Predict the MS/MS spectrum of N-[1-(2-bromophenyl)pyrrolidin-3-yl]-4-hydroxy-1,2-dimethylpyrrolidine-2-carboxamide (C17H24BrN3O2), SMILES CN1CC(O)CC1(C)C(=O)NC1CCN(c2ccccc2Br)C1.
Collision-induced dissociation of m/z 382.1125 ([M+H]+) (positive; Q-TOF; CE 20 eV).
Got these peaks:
30-100%: m/z 114.0920 [C6H12NO+] 382.1126 [C17H25BrN3O2+]
5-30%: m/z 96.0813 [C6H10N+] 269.0290 [C11H14BrN2O+]
CCS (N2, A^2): 181.6
